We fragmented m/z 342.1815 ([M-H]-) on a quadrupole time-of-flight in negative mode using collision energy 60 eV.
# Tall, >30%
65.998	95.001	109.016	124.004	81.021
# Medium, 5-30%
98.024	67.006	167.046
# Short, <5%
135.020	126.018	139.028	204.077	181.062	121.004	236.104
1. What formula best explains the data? C19H25N3O3
2. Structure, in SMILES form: COC(=O)c1cnoc1CN1CCC(C)N(Cc2ccccc2)CC1
3. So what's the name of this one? methyl 5-[(4-benzyl-5-methyl-1,4-diazepan-1-yl)methyl]-1,2-oxazole-4-carboxylate
